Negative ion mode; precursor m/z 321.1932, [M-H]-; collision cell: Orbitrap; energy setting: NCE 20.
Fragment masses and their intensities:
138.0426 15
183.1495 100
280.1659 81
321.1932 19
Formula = C16H26N4O3
Smiles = N(C(=O)N1CCCC(CNC(=O)C(C)C)C1)c1c(C)noc1C
